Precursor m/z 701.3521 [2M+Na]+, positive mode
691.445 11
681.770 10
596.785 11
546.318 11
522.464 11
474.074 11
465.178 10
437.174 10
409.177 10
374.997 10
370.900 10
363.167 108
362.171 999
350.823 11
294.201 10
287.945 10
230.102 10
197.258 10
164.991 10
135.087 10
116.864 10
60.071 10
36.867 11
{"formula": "C17H21N7O", "smiles": "Cc1cc(C(=O)N2CCCCC2c2n[nH]c(C)n2)c2cnn(C)c2n1", "instrument": "Bruker timsTOF Pro 2", "collision_energy": "20 eV", "ccs": "257.8"}
